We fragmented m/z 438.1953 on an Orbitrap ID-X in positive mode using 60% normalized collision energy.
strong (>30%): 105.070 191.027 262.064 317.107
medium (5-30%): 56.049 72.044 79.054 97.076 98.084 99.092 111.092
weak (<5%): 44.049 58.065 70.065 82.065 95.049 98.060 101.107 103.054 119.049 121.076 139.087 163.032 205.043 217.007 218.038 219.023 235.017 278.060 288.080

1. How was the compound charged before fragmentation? [M+H]+
2. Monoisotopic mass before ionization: 437.1885
3. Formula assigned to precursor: C23H28N5O2S+
4. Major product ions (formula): 317.107 C15H17N4O2S+; 262.064 C12H12N3O2S+; 191.027 C9H7N2OS+; 111.092 C6H11N2+; 105.070 C8H9+; 98.084 C5H10N2+; 97.076 C5H9N2+; 72.044 C3H6NO+
5. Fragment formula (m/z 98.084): C5H10N2+
6. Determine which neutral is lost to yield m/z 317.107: C8H11N
7. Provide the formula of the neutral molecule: C23H27N5O2S
8. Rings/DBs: 13
9. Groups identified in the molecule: amide; tertiary amine; benzene ring; piperazine; thiophene; pyrazole
10. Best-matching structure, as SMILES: c1cccc(C(C)NC(=O)Cn2nc(C(=O)N3CCN(C)CC3)cc2-c2cccs2)c1
